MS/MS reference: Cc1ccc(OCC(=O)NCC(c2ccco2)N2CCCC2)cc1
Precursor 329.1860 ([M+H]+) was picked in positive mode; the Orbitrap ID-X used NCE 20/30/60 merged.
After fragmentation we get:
-----
72.0804 0.20 C4H10N+
91.0538 0.13 C7H7+
93.0695 0.21 C7H9+
119.0599 0.11 C7H7N2+
121.0644 0.29 C8H9O+
122.0596 0.35 C7H8NO+
258.1121 1.00 C15H16NO3+
329.1841 0.12 C19H25N2O3+
-----
